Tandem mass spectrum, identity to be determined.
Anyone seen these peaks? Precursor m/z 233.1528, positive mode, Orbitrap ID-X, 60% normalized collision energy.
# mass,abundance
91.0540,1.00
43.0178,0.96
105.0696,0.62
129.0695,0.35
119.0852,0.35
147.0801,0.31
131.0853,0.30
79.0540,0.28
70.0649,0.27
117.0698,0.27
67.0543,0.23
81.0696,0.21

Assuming [M+H-H2O]+, what neutral mass results? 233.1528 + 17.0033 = 250.1561 Da.
5 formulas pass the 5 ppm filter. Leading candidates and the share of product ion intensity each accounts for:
C9H23N4O2P +0.9 ppm, 56%
C8H19FN6O2 +2.9 ppm, 63%
C15H22O3 -3.2 ppm, 95%
Consensus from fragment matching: C15H22O3 (-3.2 ppm error, RDBE 5).
Annotated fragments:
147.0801 C10H11O+, loss of C5H10O
131.0853 C10H11+, loss of C5H10O2
129.0695 C10H9+, loss of C5H12O2
119.0852 C9H11+, loss of C6H10O2
117.0698 C9H9+, loss of C6H12O2
105.0696 C8H9+, loss of C7H12O2
91.0540 C7H7+, loss of C8H14O2
79.0540 C6H7+, loss of C9H14O2
43.0178 C2H3O+, loss of C13H18O
npclassifier: Terpenoids > Sesquiterpenoids
Which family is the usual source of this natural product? Zingiberaceae
Confirmed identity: Aerugidiol, C15H22O3, C1(=C(C)C)CC2C(C)(O)CCC2(O)C(C)=CC1=O
Because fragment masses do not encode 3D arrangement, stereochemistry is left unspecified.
